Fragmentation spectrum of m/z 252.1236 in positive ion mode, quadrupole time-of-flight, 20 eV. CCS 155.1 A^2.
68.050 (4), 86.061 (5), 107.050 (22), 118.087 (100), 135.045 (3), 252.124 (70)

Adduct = [M+H]+
Formula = C13H17NO4
Precursor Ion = C13H18NO4+
Fragments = 135.045 C8H7O2+, 118.087 C5H12NO2+, 107.050 C7H7O+, 86.061 C4H8NO+, 68.050 C4H6N+
Groups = amide; phenol; alcohol; methoxy; benzene ring; pyrrolidine
Smiles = C1C(O)C(OC)CN1C(=O)Cc1ccccc1O
